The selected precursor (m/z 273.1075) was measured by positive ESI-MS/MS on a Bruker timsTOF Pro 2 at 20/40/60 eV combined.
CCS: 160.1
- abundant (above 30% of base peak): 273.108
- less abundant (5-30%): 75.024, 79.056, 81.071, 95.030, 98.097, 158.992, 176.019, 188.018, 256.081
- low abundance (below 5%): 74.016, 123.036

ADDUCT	[M+H]+
FORMULA	C12H17FN2O2S
RDBE	5
GROUPS	primary amine, sulfonamide, benzene ring, aryl fluoride
SMILES	C(N)C1CCCC1NS(=O)(=O)c1ccccc1F
